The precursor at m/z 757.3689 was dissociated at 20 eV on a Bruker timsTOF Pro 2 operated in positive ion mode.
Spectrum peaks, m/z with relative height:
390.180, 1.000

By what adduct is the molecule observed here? [2M+Na]+. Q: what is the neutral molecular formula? C21H25N3O3. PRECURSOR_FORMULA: C42H50N6NaO6+. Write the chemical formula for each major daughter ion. 390.180 C21H25N3NaO3+.
